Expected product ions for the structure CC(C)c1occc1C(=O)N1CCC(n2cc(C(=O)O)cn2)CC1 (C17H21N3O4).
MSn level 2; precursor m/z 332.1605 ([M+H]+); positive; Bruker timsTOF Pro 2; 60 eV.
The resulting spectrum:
#Ion m/z	I
77.039	27
79.055	86
81.071	57
91.055	27
94.042	46
109.066	27
122.037	36
137.060	100
